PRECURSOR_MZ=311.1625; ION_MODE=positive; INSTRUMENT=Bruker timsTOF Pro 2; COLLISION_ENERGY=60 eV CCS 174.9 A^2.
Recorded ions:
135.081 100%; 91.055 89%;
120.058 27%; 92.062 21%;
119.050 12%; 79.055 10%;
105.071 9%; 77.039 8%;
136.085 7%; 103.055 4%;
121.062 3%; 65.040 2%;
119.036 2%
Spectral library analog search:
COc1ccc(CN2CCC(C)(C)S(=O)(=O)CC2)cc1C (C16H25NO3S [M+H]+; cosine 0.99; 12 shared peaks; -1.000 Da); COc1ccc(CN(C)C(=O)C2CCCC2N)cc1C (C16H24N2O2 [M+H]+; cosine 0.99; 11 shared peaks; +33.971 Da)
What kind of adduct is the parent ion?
[M+H]+
Neutral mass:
310.1542
Which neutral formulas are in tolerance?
C13H27FN2OS2 (+1.1 ppm), C13H27O6P (+2.3 ppm), C16H18N6O (+3.3 ppm), C16H26N2S2 (+4.8 ppm), C15H22N2O5 (+7.6 ppm); 32 CHNOPSFCl formulas within 10 ppm
What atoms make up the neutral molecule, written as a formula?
C16H18N6O
Key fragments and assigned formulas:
135.081 C9H11O+; 119.050 C8H7O+; 105.071 C8H9+; 103.055 C8H7+; 91.055 C7H7+; 79.055 C6H7+; 77.039 C6H5+
Inferred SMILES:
COc1ccc(CNc2ncnc(-n3cccn3)c2N)cc1C
